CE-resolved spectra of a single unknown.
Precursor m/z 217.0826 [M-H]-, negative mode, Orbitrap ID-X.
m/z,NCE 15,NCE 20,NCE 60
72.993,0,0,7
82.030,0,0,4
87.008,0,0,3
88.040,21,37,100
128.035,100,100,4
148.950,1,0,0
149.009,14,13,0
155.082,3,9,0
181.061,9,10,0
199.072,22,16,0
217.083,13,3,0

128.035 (C5H6NO3-) is most intense at low collision energy but is overtaken by 88.040 (C3H6NO2-) at high collision energy.
Which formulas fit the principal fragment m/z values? 199.072 C8H11N2O4-; 181.061 C8H9N2O3-; 128.035 C5H6NO3-; 88.040 C3H6NO2-
What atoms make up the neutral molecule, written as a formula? C8H14N2O5
Molecular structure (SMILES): C(N)(CCC(=O)NC(C)C(=O)O)C(=O)O
Identified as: Gamma-Glutamylalanine
